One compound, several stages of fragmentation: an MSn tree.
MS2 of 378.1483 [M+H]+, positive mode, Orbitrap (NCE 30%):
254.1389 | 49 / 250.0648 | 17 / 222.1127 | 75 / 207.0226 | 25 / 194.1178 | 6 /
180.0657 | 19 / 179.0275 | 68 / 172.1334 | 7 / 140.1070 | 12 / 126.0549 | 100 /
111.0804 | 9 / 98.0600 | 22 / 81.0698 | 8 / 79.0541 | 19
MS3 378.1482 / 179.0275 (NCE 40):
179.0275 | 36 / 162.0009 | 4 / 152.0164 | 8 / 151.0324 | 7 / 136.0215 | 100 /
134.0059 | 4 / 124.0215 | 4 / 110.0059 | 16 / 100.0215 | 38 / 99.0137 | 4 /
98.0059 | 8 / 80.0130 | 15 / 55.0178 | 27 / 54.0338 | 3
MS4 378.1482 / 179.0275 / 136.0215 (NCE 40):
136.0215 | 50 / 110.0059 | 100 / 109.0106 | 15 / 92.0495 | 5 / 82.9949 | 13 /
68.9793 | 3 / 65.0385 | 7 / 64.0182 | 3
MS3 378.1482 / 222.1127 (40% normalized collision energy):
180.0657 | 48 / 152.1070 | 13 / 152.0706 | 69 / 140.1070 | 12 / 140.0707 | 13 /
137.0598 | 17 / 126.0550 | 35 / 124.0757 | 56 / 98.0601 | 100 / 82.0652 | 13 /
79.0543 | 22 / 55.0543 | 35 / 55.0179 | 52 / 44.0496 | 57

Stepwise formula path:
C18H24N3O4S+, minus C10H17NO3 gives C8H7N2OS+, minus CHNO gives C7H6NS+
Q: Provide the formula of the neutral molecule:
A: C18H23N3O4S
Q: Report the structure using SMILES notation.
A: c1csc(-c2noc(CCC(=O)N3CCOC4CCC(OC)CC43)n2)c1
